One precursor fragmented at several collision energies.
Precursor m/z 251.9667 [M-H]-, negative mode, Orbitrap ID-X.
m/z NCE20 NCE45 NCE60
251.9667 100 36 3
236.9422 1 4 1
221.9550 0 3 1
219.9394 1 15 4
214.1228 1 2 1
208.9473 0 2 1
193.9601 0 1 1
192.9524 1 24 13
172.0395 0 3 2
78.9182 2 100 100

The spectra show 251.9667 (C10H7BrNO2-) as the strongest signal at low energy, with 78.9182 (Br-) taking its place at high energy.
{"fragments": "219.9394 C9H3BrNO-, 192.9524 C8H4BrN-, 78.9182 Br-", "formula": "C10H8BrNO2", "class": "Indoles and derivatives", "np_class": "Alkaloids > Tryptophan alkaloids > Simple indole alkaloids", "name": "Methyl 6-bromo-1H-indole-3-carboxylate", "smiles": "COC(=O)c1c[nH]c2cc(Br)ccc12", "reported_from": "Iotrochota purpurea"}
